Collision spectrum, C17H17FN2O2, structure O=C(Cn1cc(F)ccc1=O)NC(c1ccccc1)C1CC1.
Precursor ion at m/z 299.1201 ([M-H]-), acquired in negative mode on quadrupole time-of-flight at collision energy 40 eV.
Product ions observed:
m/z (Th): 106.030,78.035,126.036,112.021,99.025,98.017,79.020,96.024
RA: 1000,329,244,188,169,78,26,20
assignment: C6H4NO-,C5H4N-,C6H5FNO-,C5H3FNO-,-,-,-,C5H3FN-
